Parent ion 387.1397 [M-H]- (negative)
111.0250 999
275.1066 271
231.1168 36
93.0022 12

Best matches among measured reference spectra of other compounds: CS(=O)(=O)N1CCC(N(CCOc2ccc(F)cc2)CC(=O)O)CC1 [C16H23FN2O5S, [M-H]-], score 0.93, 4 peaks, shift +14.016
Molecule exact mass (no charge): 388.1468
Formula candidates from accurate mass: C17H25FN2O5S (+0.4 ppm), C23H20F4O (+5.0 ppm), C13H21FN8O3S (+7.3 ppm); 126 CHNOPSFCl formulas within 10 ppm
Which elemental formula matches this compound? C17H25FN2O5S
Identify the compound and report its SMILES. C1CC(N(CCOc2ccccc2F)CC(=O)O)CCN1S(=O)(=O)CC
Title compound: 2-{[1-(ethanesulfonyl)piperidin-4-yl][2-(2-fluorophenoxy)ethyl]amino}acetic acid
Which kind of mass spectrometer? Bruker timsTOF Pro 2
Energy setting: 20 eV
CCS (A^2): 199.5
